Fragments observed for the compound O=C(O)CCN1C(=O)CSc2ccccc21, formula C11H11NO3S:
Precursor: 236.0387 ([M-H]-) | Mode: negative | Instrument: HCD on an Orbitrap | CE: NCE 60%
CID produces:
strong (>30%): 41.9981 134.0067 136.0223 164.0173
medium (5-30%): 118.0296 131.0374
weak (<5%): 57.9752
